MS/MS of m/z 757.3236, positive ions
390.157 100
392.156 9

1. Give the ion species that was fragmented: [2M+Na]+
2. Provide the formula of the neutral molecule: C16H25N5O3S
3. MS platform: Bruker timsTOF Pro 2
4. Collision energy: 40 eV
5. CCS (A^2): 271.5
